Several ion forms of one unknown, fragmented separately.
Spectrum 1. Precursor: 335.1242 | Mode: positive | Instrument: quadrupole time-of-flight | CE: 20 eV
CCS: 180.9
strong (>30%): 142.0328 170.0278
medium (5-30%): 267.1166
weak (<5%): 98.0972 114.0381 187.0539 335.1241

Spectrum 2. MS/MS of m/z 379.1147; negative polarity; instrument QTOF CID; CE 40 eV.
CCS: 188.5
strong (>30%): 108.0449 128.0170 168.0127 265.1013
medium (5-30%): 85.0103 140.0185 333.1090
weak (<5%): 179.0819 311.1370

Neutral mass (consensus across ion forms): 334.1169 from 335.1242 as [M+H]+, 334.1165 from 379.1147 as [M+HCOO]-
1. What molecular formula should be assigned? C14H20F2N2O3S
2. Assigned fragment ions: from the [M+HCOO]- precursor, 333.1090 C14H19F2N2O3S-; 265.1013 C13H17N2O2S-; 168.0127 C7H6NO2S-
3. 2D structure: Cc1sc(=O)n(CC(=O)NC2CCC(OC(F)F)CC2)c1C
